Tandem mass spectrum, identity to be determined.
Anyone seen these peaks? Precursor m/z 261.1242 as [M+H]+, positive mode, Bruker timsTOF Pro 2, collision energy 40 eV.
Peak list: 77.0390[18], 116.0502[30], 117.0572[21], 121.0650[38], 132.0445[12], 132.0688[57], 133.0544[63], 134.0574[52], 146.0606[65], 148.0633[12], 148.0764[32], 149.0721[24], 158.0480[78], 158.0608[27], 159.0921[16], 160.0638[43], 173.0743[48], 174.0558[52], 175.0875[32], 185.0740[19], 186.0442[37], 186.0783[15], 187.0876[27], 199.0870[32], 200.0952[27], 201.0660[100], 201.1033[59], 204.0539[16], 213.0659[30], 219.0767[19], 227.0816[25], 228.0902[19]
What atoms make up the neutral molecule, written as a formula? C14H16N2O3
What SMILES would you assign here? COc1ccc(-n2ncc(C(=O)O)c2C(C)C)cc1
